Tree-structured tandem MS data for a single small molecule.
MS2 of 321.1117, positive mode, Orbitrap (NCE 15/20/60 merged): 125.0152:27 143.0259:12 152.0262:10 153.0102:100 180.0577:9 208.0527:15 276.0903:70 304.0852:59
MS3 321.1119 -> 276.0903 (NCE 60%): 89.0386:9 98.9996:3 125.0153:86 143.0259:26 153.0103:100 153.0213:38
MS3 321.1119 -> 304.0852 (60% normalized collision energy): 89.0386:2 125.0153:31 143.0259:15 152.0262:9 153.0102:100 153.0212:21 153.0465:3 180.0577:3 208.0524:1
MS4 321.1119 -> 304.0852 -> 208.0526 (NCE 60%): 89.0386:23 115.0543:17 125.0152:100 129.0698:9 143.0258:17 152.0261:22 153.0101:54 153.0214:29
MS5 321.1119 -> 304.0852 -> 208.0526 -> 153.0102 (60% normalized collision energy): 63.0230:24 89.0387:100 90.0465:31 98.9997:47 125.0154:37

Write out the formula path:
C15H18ClN4O2+ -(CH3NO)-> C14H15ClN3O+
C15H18ClN4O2+ -(H3N)-> C15H15ClN3O2+ -(C4H4N2O)-> C11H11ClNO+ -(C3H5N)-> C8H6ClO+
ADDUCT: [M+H]+
FORMULA: C15H17ClN4O2
SMILES: Cc1cc(C(=O)NC(C)(Cn2cccn2)C(N)=O)ccc1Cl
